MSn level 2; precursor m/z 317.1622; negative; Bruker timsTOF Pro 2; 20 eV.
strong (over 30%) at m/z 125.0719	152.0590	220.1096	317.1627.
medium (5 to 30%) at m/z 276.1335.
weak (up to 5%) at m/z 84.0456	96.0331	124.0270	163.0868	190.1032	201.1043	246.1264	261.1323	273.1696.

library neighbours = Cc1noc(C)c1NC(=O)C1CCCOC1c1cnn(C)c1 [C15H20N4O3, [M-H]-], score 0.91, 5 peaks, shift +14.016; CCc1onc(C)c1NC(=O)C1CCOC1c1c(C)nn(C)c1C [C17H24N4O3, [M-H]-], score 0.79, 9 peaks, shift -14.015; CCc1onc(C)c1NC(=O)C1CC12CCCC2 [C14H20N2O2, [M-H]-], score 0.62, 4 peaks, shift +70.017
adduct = [M-H]-
neutral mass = 318.1692
formula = C16H22N4O3
groups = amide; pyrazole
smiles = CCc1onc(C)c1NC(=O)C1CCCOC1c1cnn(C)c1
